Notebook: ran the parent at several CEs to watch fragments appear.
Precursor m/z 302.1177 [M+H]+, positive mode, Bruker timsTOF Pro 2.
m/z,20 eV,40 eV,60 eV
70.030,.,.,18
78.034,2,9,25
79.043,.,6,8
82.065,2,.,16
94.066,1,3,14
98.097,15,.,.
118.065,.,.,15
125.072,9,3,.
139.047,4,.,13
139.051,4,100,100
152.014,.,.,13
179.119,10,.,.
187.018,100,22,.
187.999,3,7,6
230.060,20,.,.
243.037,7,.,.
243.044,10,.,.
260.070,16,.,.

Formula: C12H19N3O4S
Smiles: Cn1cc(S(=O)(=O)N(CCO)C2CCC2)cc1C(N)=O
